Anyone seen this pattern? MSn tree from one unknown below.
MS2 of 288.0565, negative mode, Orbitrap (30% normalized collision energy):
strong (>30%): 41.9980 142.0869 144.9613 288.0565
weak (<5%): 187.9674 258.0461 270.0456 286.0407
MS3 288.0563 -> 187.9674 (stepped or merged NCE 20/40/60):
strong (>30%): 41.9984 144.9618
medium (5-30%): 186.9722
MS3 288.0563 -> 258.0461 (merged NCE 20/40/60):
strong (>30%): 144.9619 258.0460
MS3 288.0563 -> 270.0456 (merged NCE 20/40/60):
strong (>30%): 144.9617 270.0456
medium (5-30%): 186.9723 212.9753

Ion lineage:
C13H16Cl2NO2- -(C6H12O)-> C7H4Cl2NO-
C13H16Cl2NO2- -(CH2O)-> C12H14Cl2NO-
C13H16Cl2NO2- -(H2O)-> C13H14Cl2NO-
ADDUCT	[M-H]-
FORMULA	C13H17Cl2NO2
SMILES	CC(C)CC(CO)NC(=O)c1cc(Cl)cc(Cl)c1
